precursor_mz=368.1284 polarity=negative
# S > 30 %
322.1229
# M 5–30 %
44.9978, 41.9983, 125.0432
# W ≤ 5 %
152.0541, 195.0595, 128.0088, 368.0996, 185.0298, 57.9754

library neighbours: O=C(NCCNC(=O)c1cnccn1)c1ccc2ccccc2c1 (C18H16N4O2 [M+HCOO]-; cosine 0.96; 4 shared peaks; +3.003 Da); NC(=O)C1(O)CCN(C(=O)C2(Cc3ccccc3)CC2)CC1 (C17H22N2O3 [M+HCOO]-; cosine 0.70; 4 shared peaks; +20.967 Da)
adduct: [M+HCOO]-
candidate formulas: C15H21N3O3S (-0.5 ppm), C18H17F4N (+1.5 ppm), C12H22FN3O4S (-4.0 ppm), C16H22NO4P (+4.8 ppm), C15H24ClF2NS (+4.9 ppm); 20 CHNOPSFCl formulas within 5 ppm
formula: C15H21N3O3S
diagnostic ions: 41.9983 = cyanate
groups: amide, alcohol, piperidine, thiazole
smiles: NC(=O)C1(O)CCN(C(=O)c2scnc2C2CCCC2)CC1
instrument: Orbitrap ID-X
collision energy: merged NCE 15/20/60
